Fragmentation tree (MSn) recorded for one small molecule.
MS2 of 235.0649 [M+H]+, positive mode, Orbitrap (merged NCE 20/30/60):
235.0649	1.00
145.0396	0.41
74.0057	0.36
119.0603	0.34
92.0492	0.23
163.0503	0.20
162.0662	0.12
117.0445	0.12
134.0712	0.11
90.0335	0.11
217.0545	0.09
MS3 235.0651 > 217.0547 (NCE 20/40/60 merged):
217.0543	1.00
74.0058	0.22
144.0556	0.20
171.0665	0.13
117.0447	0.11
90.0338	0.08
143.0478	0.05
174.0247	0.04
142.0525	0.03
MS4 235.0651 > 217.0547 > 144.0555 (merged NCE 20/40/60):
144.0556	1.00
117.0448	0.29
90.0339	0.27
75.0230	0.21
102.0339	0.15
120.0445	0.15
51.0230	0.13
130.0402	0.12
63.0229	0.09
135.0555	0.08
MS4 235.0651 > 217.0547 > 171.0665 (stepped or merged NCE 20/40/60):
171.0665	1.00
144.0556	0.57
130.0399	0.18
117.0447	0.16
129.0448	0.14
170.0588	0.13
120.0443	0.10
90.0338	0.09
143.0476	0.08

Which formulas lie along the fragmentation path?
C10H11N4OS+ -(H2O)-> C10H9N4S+ -(C2H3NS)-> C8H6N3+
C10H11N4OS+ -(H2O)-> C10H9N4S+ -(CH2S)-> C9H7N4+
Formula: C10H10N4OS
Smiles: CSc1nc(=O)c(-c2ccccc2N)n[nH]1
